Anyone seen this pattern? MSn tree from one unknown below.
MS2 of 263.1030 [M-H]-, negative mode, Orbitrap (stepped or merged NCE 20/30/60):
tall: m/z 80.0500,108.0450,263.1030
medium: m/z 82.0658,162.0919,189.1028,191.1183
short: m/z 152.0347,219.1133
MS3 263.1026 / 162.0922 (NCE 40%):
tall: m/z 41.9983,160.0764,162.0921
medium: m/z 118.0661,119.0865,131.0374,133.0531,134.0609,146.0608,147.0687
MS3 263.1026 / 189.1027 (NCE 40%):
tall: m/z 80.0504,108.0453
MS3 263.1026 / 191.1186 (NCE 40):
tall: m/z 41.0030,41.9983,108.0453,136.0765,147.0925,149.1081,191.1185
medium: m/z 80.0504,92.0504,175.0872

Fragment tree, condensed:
C13H15N2O4-, minus C2H2O3 gives C11H13N2O-
C13H15N2O4-, minus C2O3 gives C11H15N2O-
FORMULA: C13H16N2O4
NAME: 1-(1-methyl-2-oxo-1,2-dihydropyridine-4-carbonyl)piperidine-2-carboxylic acid
SMILES: Cn1ccc(C(=O)N2CCCCC2C(=O)O)cc1=O
